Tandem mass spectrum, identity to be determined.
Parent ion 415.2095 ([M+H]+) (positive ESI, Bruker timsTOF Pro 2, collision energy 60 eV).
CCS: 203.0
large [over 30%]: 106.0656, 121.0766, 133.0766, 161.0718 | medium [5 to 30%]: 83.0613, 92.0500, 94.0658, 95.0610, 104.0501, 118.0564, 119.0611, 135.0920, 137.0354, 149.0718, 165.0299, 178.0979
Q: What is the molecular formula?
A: C20H26N6O4
Q: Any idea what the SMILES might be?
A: Cc1ncc([N+](=O)[O-])cc1C(=O)NCC1CC(=O)N(C(C)(C)C)C1c1cnn(C)c1
